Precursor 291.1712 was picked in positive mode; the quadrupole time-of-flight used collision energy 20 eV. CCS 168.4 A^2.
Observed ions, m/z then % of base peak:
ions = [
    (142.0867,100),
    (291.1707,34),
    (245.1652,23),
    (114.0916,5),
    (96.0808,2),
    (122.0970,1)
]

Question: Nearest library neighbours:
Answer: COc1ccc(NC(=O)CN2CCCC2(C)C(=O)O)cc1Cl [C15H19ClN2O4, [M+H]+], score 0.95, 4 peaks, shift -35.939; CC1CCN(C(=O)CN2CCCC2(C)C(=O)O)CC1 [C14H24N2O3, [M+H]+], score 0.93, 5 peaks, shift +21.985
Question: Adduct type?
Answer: [M+H]+
Question: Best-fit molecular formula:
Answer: C16H22N2O3
Question: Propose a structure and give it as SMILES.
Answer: CCN(C(=O)CN1CCCCC1C(=O)O)c1ccccc1
